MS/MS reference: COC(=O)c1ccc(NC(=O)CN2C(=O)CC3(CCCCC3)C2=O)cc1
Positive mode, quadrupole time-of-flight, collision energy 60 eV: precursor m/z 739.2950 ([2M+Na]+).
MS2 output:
big peaks, over 30% | 180.1028; 381.1431
mid-size peaks, 5 to 30% | 152.1082; 208.0980
